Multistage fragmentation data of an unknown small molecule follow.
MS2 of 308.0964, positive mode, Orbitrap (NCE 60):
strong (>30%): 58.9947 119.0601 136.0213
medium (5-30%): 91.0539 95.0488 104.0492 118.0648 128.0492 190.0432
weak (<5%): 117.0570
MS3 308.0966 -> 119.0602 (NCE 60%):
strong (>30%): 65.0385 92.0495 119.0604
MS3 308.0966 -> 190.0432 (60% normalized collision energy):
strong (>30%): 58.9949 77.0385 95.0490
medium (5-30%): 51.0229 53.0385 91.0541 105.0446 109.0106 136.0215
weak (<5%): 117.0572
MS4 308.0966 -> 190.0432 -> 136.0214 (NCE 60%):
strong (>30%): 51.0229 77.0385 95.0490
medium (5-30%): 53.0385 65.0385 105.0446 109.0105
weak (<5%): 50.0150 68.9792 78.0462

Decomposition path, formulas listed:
C16H14N5S+ -(C9H7N3S)-> C7H7N2+
C16H14N5S+ -(C7H6N2)-> C9H8N3S+ -(C2H2N2)-> C7H6NS+
Question: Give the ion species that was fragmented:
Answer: [M+H]+
Question: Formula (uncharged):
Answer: C16H13N5S
Question: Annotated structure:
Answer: c1ccc(Nc2nnc(Cn3cnc4ccccc43)s2)cc1
